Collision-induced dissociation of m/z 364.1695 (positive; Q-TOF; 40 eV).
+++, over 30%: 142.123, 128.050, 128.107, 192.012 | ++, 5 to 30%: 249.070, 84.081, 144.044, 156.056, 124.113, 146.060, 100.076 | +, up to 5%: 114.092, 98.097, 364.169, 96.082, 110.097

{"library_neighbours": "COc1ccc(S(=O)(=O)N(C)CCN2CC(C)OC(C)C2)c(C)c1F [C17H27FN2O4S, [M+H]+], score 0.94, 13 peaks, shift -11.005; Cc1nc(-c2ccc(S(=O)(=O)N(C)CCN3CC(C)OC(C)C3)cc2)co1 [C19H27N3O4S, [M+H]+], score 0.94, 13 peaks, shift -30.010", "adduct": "[M+H]+", "neutral_mass": "363.1617", "formula": "C18H25N3O3S", "fragments": "249.070 C12H13N2O2S+; 192.012 C9H6NO2S+; 142.123 C8H16NO+; 128.107 C7H14NO+; 128.050 C9H6N+; 124.113 C8H14N+; 100.076 C5H10NO+; 84.081 C5H10N+", "diagnostic_ions": "100.076 = methylene-morpholinium", "rdbe": "8", "groups": "tertiary amine, sulfonamide, benzene ring, pyridine, morpholine", "smiles": "CC1CN(CCN(C)S(=O)(=O)c2cccc3cnccc23)CC(C)O1", "name": "N-{2-[(2R,6S)-2,6-dimethylmorpholin-4-yl]ethyl}-N-methylisoquinoline-5-sulfonamide"}
